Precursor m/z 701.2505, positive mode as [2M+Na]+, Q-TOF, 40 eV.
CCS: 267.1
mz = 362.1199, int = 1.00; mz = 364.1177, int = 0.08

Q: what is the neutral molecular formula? C17H22FNO3S.
